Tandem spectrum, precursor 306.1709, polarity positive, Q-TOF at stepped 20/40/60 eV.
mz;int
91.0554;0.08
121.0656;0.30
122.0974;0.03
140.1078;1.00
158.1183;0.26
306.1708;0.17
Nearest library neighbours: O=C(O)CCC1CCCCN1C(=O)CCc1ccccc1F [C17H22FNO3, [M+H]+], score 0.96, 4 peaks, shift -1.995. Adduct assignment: [M+H]+. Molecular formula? C17H23NO4. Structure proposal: c1c(CC(=O)N2CCCCC2CCC(=O)O)cccc1OC.
